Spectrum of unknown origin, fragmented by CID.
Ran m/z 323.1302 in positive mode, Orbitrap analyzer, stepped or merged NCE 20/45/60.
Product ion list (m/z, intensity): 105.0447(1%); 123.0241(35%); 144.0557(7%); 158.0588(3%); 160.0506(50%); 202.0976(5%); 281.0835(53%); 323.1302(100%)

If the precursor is [M+H]+, then M = 323.1302 - 1.0073 = 322.1229 Da.
How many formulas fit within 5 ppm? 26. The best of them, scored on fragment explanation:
C18H15FN4O -0.2 ppm, 100%
C12H22F4O3S +1.1 ppm, 75%
C10H17ClF2N8 -1.1 ppm, 96%
C15H16F2N4O2 -3.8 ppm, 65%
The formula C18H15FN4O best accounts for the observed fragments, at -0.2 ppm and RDBE 13.
Working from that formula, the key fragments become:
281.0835 C15H10FN4O+, loss of propene (C3H6)
158.0588 C8H6N4+, loss of C10H10FO
Here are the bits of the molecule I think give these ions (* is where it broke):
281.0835 *n1cnc2ccc(-c3noc(-c4ccccc4F)n3)cc21
It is 6-[5-(2-FLUOROPHENYL)-1,2,4-OXADIAZOL-3-YL]-1-PROPYL-1H-1,3-BENZODIAZOLE, C18H15FN4O; SMILES string c1cccc(-c2nc(-c3ccc4ncn(CCC)c4c3)no2)c1F.
